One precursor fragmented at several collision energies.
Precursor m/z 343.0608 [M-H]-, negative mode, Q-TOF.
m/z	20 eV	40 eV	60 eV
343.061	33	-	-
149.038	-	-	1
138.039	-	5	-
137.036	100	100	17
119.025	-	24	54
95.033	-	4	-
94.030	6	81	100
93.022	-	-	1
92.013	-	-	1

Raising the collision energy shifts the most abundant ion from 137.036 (C6H5N2O2-) to 94.030 (C5H4NO-).
Q: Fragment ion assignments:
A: 137.036 C6H5N2O2-; 119.025 C6H3N2O-; 94.030 C5H4NO-
Q: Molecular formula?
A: C16H13ClN4O3
Q: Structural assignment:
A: O=C(NCCc1nc(-c2cccc(Cl)c2)no1)c1ccc(O)nc1
